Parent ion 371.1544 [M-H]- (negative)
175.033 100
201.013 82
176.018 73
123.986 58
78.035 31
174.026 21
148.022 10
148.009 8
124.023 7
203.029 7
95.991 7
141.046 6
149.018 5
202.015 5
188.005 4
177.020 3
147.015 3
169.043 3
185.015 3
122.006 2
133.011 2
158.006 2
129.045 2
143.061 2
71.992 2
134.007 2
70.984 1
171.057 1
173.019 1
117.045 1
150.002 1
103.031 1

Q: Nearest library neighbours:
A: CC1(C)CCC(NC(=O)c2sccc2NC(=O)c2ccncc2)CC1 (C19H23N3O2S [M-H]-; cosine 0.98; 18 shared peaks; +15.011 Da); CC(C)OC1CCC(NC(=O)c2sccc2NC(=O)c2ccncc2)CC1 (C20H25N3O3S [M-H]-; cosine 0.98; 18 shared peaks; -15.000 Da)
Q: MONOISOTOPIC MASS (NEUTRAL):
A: 372.1620
Q: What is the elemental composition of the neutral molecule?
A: C19H24N4O2S
Q: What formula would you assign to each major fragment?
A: 201.013 C10H5N2OS-; 176.018 C9H6NOS-; 175.033 C9H7N2S-; 123.986 C5H2NOS-; 78.035 C5H4N-
Q: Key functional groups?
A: amide; tertiary amine; pyridine; piperidine; thiophene
Q: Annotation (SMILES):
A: CC(C)N1CCC(NC(=O)c2sccc2NC(=O)c2ccncc2)CC1
Q: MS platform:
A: Bruker timsTOF Pro 2
Q: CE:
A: 60 eV
Q: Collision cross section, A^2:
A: 190.3
